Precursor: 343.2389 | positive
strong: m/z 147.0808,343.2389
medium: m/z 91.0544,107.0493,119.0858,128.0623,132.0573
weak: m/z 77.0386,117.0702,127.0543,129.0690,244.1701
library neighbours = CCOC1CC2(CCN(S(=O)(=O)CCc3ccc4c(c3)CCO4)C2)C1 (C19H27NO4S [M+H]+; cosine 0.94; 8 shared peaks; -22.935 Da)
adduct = [M+H]+
formula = C21H30N2O2
fragments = 147.0808 C10H11O+; 128.0623 C10H8+; 119.0858 C9H11+; 107.0493 C7H7O+; 91.0544 C7H7+
diagnostic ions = 107.0493 = hydroxybenzyl; 91.0544 = benzyl/tropylium; 77.0386 = phenyl
smiles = N1(CC2CCN(CCc3ccc4c(c3)CCO4)CC2)CCCCC1=O
instrument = Bruker timsTOF Pro 2
collision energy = stepped 20/40/60 eV
ccs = 183.0
